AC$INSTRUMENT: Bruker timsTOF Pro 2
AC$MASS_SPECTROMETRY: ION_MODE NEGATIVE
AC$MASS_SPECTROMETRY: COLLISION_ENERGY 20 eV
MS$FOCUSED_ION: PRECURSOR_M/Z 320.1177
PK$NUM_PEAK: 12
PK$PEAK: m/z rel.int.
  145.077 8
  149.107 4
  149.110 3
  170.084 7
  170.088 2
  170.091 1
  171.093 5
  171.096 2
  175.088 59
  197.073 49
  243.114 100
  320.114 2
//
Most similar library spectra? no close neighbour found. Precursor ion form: [M-H]-. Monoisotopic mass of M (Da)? 321.1244. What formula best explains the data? C16H20ClN3O2. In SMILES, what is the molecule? CCNc1cc(C)ccc1NC(=O)CCc1c(C)noc1Cl.
